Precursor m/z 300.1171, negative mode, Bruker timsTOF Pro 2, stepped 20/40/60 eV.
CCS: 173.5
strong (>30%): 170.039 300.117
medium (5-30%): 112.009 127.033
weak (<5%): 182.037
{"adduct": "[M-H]-", "formula": "C16H19N3OS", "groups": "amide; aniline nitrogen; benzene ring; pyrrolidine", "smiles": "CNc1snc(C)c1C(=O)N1CCC(c2ccccc2)C1"}
